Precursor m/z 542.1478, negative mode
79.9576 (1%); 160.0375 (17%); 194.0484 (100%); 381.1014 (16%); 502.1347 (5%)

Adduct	[M-H]-
Neutral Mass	543.1552
Candidate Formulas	C26H24F3N5O3S (-0.2 ppm), C15H30FN3O17 (-1.6 ppm), C27H25F3N3O4P (+2.9 ppm), C15H35ClN5O10PS (+3.7 ppm), C16H34Cl2F2N7O3PS (+4.5 ppm); 268 CHNOPSFCl formulas within 5 ppm
Formula	C26H24F3N5O3S
Precursor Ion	C26H23F3N5O3S-
Fragments	502.1347 C26H21FN5O3S-; 160.0375 C7H5F3N-
Instrument	Orbitrap ID-X
Collision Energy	NCE 30
